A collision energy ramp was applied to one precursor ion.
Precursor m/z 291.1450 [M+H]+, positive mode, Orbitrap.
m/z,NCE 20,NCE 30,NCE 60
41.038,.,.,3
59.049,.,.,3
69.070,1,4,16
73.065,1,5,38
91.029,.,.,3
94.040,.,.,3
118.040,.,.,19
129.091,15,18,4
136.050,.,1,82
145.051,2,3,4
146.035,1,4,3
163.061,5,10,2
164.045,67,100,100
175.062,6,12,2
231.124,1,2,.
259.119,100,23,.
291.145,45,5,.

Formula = C14H18N4O3
Smiles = COC(=O)C(C)(C)CCNC(=O)c1ccnc2nc[nH]c12
